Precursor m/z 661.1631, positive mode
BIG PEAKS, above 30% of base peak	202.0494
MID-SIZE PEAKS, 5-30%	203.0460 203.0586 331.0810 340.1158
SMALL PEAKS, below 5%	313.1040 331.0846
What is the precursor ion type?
[2M+H]+
What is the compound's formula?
C15H14N4O3S
Identify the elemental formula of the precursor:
C30H29N8O6S2+
Which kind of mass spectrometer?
Bruker timsTOF Pro 2
CE:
60 eV
Collision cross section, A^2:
251.1
